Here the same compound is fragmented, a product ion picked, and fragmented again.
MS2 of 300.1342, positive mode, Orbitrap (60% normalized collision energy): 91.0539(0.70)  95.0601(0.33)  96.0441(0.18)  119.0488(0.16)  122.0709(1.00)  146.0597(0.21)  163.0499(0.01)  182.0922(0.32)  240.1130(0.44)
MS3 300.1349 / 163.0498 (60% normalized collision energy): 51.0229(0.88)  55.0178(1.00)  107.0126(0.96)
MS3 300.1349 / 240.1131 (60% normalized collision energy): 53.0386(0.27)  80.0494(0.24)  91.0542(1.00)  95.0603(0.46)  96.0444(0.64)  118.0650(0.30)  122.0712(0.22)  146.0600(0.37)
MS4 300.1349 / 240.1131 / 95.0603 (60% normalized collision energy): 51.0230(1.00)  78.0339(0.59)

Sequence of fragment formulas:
C16H18N3O3+, minus C8H11NO gives C8H7N2O2+
C16H18N3O3+, minus C2H4O2 gives C14H14N3O+
1. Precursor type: [M+H]+
2. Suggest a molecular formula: C16H17N3O3
3. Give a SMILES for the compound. COC(=O)C1CCn2c(nnc2C2Cc3ccccc3O2)C1
